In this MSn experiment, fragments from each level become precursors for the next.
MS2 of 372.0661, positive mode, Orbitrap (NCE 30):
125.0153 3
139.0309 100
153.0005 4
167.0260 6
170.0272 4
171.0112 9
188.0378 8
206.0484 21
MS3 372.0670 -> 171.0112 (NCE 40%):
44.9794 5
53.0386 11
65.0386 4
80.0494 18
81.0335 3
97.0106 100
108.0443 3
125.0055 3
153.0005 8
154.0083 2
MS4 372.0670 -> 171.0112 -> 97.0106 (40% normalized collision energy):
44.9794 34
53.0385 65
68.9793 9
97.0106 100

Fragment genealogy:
C16H19ClNO5S+ -(C9H12ClNO2)-> C7H7O3S+ -(C2H2O3)-> C5H5S+
Q: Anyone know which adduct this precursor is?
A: [M+H]+
Q: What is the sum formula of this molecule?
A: C16H18ClNO5S
Q: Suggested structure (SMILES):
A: O=C(O)C1CCS(=O)(=O)C12CN(C(=O)CCc1ccccc1Cl)C2
